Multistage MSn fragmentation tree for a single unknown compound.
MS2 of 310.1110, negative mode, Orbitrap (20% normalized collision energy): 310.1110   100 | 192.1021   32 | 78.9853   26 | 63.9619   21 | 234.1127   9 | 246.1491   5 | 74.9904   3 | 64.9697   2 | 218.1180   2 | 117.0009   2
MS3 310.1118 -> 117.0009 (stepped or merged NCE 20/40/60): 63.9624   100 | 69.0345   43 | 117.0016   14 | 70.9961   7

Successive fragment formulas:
C15H20NO4S- -(C11H15NO2)-> C4H5O2S-
Precursor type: [M-H]-
MolecularFormula: C15H21NO4S
Elucidated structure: CCCCOc1ccc(C(=O)NC2CCS(=O)(=O)C2)cc1
